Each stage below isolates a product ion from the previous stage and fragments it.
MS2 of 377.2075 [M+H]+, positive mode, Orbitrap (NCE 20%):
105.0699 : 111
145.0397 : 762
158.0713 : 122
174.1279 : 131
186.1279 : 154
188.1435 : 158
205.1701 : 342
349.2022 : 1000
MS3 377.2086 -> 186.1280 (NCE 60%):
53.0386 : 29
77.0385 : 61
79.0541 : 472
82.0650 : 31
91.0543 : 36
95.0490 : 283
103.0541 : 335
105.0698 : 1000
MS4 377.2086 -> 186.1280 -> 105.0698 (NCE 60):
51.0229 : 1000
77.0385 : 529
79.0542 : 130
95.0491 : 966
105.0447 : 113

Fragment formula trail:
C21H25N6O+ -(C8H9N5O)-> C13H16N+ -(C5H7N)-> C8H9+
Molecular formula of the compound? C21H24N6O. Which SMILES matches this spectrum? O=C(NCC1CCN(CCc2ccccc2)C1)c1ccc(-n2cnnn2)cc1.
